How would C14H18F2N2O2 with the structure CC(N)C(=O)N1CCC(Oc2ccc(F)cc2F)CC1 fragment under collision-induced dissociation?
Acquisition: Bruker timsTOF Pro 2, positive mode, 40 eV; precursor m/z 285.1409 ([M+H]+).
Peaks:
67.054 2
82.064 5
84.080 100
214.104 28
